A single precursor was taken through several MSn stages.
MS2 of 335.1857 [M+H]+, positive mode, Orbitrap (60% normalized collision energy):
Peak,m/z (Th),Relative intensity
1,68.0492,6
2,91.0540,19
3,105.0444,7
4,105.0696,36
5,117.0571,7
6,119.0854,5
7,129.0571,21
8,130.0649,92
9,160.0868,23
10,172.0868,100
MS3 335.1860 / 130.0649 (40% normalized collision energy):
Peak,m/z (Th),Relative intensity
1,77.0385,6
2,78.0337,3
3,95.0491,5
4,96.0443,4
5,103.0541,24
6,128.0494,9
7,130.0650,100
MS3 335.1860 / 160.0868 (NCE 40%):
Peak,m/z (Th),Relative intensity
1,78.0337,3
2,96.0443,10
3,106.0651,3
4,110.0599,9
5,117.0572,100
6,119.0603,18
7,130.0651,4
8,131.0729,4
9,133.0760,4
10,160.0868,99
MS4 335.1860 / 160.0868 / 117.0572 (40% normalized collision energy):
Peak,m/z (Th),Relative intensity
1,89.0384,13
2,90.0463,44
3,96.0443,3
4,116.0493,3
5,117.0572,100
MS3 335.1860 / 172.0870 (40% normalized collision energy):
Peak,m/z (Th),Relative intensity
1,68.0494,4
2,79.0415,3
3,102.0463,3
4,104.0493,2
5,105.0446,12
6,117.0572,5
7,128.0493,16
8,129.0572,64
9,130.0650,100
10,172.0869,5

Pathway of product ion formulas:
C20H23N4O+, minus C11H15N3O gives C9H8N+
C20H23N4O+, minus C11H13NO gives C9H10N3+, minus CH3N2 gives C8H7N+
C20H23N4O+, minus C10H13NO gives C10H10N3+
Deduce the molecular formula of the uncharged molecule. C20H22N4O
Output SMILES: CCC(C(=O)NCc1cc(-c2ccccn2)nn1C)c1ccccc1
